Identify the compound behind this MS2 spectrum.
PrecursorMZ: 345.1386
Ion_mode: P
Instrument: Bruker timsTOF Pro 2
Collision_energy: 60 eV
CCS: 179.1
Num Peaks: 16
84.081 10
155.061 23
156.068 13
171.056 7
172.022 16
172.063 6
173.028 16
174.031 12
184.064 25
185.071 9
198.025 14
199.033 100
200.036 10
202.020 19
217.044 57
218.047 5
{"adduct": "[M+H]+", "neutral_mass": "344.1307", "precursor_ion": "C17H21N4O2S+", "diagnostic_ions": "84.081 = tetrahydropyridinium (piperidine type)", "formula": "C17H20N4O2S", "rdbe": "10", "groups": "amide, urea, pyridine, piperidine, thiophene", "smiles": "Cc1cc(-c2ncccc2NC(=O)N2CCCC(C(N)=O)C2)cs1"}
